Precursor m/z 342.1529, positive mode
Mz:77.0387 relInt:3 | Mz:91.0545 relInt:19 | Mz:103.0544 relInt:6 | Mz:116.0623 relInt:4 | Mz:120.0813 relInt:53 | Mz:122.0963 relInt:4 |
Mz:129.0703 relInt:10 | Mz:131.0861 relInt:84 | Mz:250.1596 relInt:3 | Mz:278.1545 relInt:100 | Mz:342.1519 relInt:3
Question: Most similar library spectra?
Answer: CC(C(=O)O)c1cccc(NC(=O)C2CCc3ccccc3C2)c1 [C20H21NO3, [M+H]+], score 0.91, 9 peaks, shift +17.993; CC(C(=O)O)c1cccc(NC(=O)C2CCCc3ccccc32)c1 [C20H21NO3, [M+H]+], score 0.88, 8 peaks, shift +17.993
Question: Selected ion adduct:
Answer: [M+H]+
Question: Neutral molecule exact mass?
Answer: 341.1449
Question: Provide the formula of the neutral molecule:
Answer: C20H23NO2S
Question: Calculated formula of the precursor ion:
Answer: C20H24NO2S+
Question: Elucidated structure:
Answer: Cc1c(CS(C)=O)cccc1NC(=O)C1CCCc2ccccc21
Question: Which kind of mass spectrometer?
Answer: Bruker timsTOF Pro 2
Question: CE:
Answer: stepped 20/40/60 eV
Question: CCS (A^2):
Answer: 177.9
